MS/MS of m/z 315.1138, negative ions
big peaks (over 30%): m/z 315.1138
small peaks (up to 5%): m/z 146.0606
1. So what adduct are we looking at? [M-H]-
2. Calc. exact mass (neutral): 316.1212
3. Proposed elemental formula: C20H16N2O2
4. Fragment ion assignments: 146.0606 C9H8NO-
5. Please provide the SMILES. Cc1ccc2onc(CC(=O)Nc3ccc4ccccc4c3)c2c1
6. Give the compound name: 2-(5-methyl-1,2-benzisoxazol-3-yl)-N-(2-naphthyl)acetamide
7. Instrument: Orbitrap ID-X
8. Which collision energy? NCE 20
